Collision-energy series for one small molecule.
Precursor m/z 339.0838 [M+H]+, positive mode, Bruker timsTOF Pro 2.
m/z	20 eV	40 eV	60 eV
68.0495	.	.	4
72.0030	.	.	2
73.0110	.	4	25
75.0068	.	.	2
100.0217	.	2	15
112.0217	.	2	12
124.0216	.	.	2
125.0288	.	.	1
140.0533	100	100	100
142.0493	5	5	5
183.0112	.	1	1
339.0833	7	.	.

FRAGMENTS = 140.0533 C7H10NS+, 100.0217 C4H6NS+
FORMULA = C15H18N2O3S2
SMILES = Cc1csc(C(C)(C)NC(=O)c2cccc(S(C)(=O)=O)c2)n1
